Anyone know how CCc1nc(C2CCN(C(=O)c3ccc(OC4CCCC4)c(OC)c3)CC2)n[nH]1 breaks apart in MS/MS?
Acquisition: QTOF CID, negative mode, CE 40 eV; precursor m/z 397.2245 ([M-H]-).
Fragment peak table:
n;mass/charge;Relative intensity
1;122.0369;34
2;150.0322;36
3;150.1037;26
4;177.1148;16
5;179.1302;23
6;204.0676;40
7;312.1242;22
8;313.1314;65
9;327.1477;81
10;328.1545;52
11;329.1627;38
12;397.2258;100
